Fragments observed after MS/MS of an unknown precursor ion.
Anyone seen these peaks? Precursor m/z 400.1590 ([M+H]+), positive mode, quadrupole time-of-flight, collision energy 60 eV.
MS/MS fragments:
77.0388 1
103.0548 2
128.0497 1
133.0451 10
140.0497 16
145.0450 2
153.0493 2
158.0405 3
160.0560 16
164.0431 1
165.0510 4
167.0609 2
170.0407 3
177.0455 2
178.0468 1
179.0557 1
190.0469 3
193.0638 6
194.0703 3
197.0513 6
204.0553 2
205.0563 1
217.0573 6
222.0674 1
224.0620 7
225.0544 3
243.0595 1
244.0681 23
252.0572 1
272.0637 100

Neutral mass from [M+H]+: 400.1590 - 1.0073 = 399.1517 Da.
There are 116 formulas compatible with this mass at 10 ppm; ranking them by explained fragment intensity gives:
C20H19F2N5O2 +2.6 ppm, 100%
C20H22FN5OS -3.0 ppm, 98%
C21H23FN3O2P +1.3 ppm, 95%
The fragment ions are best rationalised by C20H19F2N5O2 (delta +2.6 ppm, RDBE 13).
Diagnostic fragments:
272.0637 C14H8F2N3O+, loss of C6H12N2O
244.0681 C13H8F2N3+, loss of C7H12N2O2
224.0620 C13H7FN3+, loss of C7H13FN2O2
194.0703 C12H8N3+, loss of C8H12F2N2O2
Assigned: 7-(difluoromethyl)-N-[(2-oxopiperidin-4-yl)methyl]-5-phenylpyrazolo[1,5-a]pyrimidine-3-carboxamide / C20H19F2N5O2 / C1CC(CNC(=O)c2cnn3c(C(F)F)cc(-c4ccccc4)nc23)CC(=O)N1
